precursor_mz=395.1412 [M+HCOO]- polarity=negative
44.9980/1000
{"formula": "C21H19FN2O2", "smiles": "Cc1cc(C(=O)N2CCC(O)(c3ccc(F)cc3)C2)c2ccccc2n1", "instrument": "Orbitrap ID-X", "collision_energy": "NCE 60%"}
